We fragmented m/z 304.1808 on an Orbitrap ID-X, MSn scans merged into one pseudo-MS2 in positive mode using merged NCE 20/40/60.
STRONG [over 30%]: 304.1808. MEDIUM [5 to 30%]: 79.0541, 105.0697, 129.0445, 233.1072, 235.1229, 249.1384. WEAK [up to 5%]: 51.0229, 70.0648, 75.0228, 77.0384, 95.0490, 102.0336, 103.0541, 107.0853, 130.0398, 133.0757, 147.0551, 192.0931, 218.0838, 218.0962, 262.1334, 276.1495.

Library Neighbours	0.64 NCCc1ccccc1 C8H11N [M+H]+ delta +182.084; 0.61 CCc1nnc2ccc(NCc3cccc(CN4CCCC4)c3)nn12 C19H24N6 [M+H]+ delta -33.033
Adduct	[M+H]+
Formula	C20H21N3
Diagnostic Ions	77.0384 = phenyl
Smiles	Cc1ccc(-c2nnc(N3CCCC3)c3ccccc23)cc1C
